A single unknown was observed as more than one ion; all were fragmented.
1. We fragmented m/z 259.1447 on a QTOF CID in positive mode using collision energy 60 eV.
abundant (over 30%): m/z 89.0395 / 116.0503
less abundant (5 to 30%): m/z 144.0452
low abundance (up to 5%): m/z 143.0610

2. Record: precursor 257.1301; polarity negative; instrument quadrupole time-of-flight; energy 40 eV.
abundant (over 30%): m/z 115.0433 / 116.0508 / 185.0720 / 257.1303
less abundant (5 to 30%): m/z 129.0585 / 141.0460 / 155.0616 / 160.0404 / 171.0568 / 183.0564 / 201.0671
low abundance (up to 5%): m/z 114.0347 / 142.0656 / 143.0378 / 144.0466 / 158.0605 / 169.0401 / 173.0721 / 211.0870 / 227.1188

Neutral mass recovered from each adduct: 258.1374 from 259.1447 as [M+H]+, 258.1374 from 257.1301 as [M-H]-.
{"formula": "C15H18N2O2", "fragments": "from the [M+H]+ precursor, 144.0452 C9H6NO+, 116.0503 C8H6N+", "smiles": "CC1(C)COCCN1C(=O)c1cccc2[nH]ccc12"}
